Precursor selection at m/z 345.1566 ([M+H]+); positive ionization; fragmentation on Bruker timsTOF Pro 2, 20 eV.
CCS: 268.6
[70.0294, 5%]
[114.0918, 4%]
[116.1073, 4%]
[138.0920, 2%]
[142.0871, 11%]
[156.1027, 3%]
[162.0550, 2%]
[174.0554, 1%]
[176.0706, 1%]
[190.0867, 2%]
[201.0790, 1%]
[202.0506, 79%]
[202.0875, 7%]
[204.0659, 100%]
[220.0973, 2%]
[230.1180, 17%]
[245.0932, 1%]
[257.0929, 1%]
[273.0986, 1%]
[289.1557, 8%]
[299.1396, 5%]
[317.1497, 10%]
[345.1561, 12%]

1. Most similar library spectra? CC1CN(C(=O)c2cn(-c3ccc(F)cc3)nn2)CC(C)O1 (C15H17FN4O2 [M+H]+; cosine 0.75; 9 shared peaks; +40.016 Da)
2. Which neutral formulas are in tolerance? C10H26ClN6O3P (+0.2 ppm), C14H21FN4O5 (-0.8 ppm), C18H16N8 (-1.4 ppm), C17H20N4O4 (+2.5 ppm), C16H24O8 (+6.4 ppm); 60 CHNOPSFCl formulas within 10 ppm
3. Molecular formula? C17H20N4O4
4. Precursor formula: C17H21N4O4+
5. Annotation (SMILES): CCC1CN(C(=O)c2cn(-c3ccc4c(c3)OCCO4)nn2)CCO1
